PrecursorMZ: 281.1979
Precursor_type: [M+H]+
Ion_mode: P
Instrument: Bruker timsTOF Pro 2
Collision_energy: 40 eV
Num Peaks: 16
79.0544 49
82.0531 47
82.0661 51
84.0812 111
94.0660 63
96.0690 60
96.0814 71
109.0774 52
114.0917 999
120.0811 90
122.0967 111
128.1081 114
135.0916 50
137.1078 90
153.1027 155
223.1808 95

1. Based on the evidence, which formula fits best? C14H24N4O2
2. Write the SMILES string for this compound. CCC1(Cn2cc(CN3CCC(O)CC3)nn2)COC1
